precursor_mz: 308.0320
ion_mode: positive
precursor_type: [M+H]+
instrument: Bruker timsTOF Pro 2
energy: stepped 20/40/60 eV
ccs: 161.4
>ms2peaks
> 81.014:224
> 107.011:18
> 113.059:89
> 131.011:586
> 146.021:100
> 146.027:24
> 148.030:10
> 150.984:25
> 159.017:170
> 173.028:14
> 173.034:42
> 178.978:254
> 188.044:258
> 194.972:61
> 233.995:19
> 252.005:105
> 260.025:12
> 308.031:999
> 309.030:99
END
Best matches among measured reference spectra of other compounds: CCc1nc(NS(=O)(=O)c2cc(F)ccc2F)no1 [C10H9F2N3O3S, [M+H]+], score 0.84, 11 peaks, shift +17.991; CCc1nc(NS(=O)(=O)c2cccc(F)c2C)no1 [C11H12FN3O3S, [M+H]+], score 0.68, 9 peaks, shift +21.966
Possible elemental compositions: C9H11Cl2N5O3 (+2.7 ppm), C10H8F3N3O3S (+2.9 ppm), C10H11FNO7P (-3.2 ppm), C9H19Cl2NO2S2 (+4.2 ppm), C7H8Cl2FN9 (-5.4 ppm); 67 CHNOPSFCl formulas within 10 ppm
State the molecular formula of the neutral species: C10H8F3N3O3S
Annotate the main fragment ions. 252.005 C7H5F3N3O2S+, 194.972 C6H2F3O2S+, 178.978 C6H2F3OS+, 131.011 C6H2F3+
Write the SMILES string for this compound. CCc1nc(NS(=O)(=O)c2cc(F)c(F)c(F)c2)no1
